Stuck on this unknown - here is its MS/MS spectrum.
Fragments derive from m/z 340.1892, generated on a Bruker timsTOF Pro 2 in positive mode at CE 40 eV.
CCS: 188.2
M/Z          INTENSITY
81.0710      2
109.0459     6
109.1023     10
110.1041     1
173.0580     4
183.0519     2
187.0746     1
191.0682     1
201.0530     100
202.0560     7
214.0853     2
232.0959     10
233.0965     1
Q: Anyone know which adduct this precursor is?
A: [M+H-H2O]+
Q: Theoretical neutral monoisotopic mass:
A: 357.1916
Q: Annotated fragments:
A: 232.0959 C11H13F3NO+; 201.0530 C10H8F3O+; 173.0580 C9H8F3+; 109.1023 C8H13+
Q: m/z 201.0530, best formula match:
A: C10H8F3O+
Q: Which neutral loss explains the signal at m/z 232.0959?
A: C8H12
Q: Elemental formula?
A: C19H26F3NO2
Q: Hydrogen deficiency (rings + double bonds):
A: 6
Q: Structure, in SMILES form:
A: CN(CC1(O)CCCCCC1)C(=O)c1ccc(CCC(F)(F)F)cc1
